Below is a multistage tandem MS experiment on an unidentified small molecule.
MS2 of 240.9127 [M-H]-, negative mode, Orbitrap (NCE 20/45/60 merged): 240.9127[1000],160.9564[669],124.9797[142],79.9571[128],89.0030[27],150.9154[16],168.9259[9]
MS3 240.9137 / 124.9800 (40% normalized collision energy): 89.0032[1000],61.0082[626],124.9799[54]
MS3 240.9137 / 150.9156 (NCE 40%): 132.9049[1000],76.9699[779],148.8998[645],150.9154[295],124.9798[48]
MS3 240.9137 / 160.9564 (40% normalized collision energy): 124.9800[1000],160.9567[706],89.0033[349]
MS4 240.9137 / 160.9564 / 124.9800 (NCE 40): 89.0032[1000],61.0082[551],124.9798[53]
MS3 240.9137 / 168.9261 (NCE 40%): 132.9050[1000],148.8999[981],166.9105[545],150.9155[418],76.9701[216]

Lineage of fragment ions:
C6H3Cl2O4S-, minus ClHO3S gives C6H2ClO-
C6H3Cl2O4S-, minus O3S gives C6H3Cl2O-, minus ClH gives C6H2ClO-
{"formula": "C6H4Cl2O4S", "smiles": "O=S(=O)(O)c1cc(Cl)cc(Cl)c1O"}
